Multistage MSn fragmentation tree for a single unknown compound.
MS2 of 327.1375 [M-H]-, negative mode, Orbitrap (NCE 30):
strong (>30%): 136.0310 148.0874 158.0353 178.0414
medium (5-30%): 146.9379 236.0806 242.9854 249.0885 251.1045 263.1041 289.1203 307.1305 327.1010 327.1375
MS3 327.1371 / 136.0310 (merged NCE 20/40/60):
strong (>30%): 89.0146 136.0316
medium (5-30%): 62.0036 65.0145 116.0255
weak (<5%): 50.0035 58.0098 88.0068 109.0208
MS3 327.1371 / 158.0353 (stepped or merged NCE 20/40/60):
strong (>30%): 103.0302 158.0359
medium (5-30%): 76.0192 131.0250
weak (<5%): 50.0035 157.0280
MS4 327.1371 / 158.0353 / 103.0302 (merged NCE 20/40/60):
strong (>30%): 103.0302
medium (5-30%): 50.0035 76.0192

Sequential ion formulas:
C16H16FN6O-, minus C10H13N3O gives C6H3FN3-
C16H16FN6O-, minus C8H12FN3 gives C8H4N3O-, minus C2HNO gives C6H3N2-
Formula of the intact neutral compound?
C16H17FN6O
Structural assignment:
N#Cc1cnc(NCC2CCC(c3nc(C4CC4)n[nH]3)O2)c(F)c1
Proposed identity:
6-({[(2R,5S)-5-(3-cyclopropyl-1H-1,2,4-triazol-5-yl)oxolan-2-yl]methyl}amino)-5-fluoropyridine-3-carbonitrile
